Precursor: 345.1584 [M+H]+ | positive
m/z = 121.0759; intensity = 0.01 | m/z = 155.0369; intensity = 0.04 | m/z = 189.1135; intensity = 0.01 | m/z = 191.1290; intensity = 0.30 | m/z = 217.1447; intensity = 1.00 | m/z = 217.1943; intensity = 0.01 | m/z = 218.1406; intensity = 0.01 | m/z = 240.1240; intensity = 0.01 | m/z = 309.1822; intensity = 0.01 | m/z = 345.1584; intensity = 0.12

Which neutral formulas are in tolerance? C17H21ClN6 (-1.4 ppm), C14H24N4O4S (-2.0 ppm), C11H26Cl2N6O2 (+4.9 ppm); 31 CHNOPSFCl formulas within 5 ppm
Molecular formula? C17H21ClN6
Peak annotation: 217.1447 C12H17N4+; 191.1290 C10H15N4+; 155.0369 C7H8ClN2+
Rings/DBs: 10
What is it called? 4-[4-(3-CHLOROPYRIDIN-4-YL)PIPERAZIN-1-YL]-6-(PYRROLIDIN-1-YL)PYRIMIDINE
Structure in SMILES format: Clc1cnccc1N1CCN(c2cc(N3CCCC3)ncn2)CC1
MS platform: Orbitrap ID-X
Energy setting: NCE 45
